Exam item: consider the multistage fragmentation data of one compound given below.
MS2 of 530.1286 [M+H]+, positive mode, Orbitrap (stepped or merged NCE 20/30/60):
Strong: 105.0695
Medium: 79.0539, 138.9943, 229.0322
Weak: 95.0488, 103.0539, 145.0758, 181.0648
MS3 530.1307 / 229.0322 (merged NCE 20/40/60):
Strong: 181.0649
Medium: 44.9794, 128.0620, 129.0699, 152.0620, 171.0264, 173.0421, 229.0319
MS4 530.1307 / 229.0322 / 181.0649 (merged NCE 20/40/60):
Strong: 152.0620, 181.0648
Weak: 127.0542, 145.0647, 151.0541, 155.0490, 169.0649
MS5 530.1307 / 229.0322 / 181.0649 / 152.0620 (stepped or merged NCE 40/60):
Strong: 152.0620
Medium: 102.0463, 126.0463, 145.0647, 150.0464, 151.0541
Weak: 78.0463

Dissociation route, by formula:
C29H25ClN3O3S+, minus C16H16ClN3O gives C13H9O2S+, minus OS gives C13H9O+, minus CHO gives C12H8+
Formula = C29H24ClN3O3S
Smiles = Cc1ccc(CN(Cc2ccc(-c3ccccc3S(=O)(=O)NC#N)cc2)C(=O)c2ccccc2Cl)cc1
